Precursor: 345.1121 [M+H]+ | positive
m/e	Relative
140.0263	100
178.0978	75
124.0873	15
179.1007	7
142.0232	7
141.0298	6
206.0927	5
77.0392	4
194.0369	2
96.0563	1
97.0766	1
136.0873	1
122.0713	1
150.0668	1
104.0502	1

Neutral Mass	344.1040
Candidate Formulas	C15H16N6O2S (-2.1 ppm), C17H17ClN4O2 (+2.4 ppm), C14H21Cl2F3N2 (+4.2 ppm), C15H13FN6O3 (+4.4 ppm), C11H16N6O7 (-9.4 ppm); 90 CHNOPSFCl formulas within 10 ppm
Formula	C17H17ClN4O2
Diagnostic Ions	77.0392 = phenyl
Smiles	O=C1CC(C(=O)N2CCCc3n[nH]cc32)CN1c1ccccc1Cl
Instrument	Bruker timsTOF Pro 2
Collision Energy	40 eV
Ccs	181.7
